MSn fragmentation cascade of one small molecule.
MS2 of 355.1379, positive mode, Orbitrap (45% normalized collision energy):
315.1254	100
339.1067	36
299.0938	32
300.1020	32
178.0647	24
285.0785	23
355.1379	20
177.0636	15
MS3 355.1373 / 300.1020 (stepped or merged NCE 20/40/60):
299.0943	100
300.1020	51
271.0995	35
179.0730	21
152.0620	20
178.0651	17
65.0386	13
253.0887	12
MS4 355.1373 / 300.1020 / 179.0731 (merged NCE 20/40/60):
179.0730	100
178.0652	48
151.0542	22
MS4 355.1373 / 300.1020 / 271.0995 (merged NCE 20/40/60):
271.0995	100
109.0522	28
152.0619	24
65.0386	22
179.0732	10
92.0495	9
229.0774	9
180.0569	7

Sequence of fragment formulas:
C16H18F3N4O2+, minus CH5F2 gives C15H13FN4O2+, minus C7H5O2 gives C8H8FN4+
C16H18F3N4O2+, minus CH5F2 gives C15H13FN4O2+, minus CHO gives C14H12FN4O+
1. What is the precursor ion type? [M+H]+
2. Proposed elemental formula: C16H17F3N4O2
3. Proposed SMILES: COc1ccc(Nc2ncc(C(F)(F)F)c(NC3CC3)n2)cc1OC
